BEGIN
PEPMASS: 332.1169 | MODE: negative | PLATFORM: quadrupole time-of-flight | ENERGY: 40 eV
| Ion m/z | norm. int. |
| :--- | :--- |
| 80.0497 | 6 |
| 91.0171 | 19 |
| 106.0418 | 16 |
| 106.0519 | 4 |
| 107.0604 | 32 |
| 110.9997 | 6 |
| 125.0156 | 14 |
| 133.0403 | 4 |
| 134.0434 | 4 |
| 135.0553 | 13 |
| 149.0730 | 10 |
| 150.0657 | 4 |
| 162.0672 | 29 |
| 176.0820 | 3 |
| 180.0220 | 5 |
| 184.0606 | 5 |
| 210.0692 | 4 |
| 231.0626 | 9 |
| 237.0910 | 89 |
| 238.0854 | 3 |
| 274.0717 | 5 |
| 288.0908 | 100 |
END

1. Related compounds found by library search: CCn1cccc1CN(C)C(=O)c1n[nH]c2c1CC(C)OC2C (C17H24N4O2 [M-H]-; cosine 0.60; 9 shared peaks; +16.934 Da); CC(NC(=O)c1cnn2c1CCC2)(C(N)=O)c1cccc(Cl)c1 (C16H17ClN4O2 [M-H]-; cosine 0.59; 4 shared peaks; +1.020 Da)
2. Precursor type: [M-H]-
3. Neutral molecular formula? C17H20ClN3O2
4. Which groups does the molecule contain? amide; benzene ring; pyrazole; aryl chloride
5. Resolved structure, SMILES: CC1Cc2c(C(=O)N(C)Cc3ccc(Cl)cc3)n[nH]c2C(C)O1
